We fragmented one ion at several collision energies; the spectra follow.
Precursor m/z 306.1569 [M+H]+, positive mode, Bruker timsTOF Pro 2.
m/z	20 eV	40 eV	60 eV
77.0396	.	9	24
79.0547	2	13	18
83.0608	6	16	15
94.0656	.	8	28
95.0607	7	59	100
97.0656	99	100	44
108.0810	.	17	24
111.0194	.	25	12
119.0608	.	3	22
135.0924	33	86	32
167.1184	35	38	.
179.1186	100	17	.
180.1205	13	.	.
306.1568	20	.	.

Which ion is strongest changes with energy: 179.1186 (C10H15N2O+) at the low end, 95.0607 (C5H7N2+) at the high end.
For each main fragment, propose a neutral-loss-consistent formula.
179.1186 C10H15N2O+, 167.1184 C9H15N2O+, 135.0924 C8H11N2+, 119.0608 C7H7N2+, 111.0194 C4H3N2O2+, 97.0656 C6H9O+, 95.0607 C5H7N2+, 94.0656 C6H8N+
Provide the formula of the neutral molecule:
C14H19N5O3
Which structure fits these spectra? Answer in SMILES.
c1(C)nonc1C(=O)NCC1CCCOC1c1cnn(C)c1
